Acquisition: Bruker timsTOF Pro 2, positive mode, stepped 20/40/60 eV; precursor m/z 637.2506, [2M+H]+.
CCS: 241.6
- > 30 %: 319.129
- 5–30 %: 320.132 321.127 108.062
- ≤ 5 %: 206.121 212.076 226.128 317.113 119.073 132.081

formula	C14H20F2N2O2S
smiles	CCS(=O)(=O)c1ccc(N2CCN(CC(F)F)CC2)cc1
